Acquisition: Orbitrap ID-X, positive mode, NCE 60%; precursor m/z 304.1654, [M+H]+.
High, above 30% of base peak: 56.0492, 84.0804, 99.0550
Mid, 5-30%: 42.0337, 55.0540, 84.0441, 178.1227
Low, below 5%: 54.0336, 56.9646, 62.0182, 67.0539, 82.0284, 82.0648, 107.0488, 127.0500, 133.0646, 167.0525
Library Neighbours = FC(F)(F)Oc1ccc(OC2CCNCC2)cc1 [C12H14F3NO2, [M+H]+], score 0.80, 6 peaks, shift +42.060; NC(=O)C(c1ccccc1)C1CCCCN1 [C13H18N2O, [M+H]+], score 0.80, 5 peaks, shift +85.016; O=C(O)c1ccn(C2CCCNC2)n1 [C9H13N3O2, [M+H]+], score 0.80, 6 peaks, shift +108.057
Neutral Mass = 303.1583
Candidate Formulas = C16H21N3O3 (-0.6 ppm), C11H24F3N3OS (-3.6 ppm), C9H18FN9O2 (+4.5 ppm); 12 CHNOPSFCl formulas within 5 ppm
Formula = C16H21N3O3
Smiles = C1CN(C(=O)C2(NC(N)=O)CC2)CCC1c1ccc(O)cc1
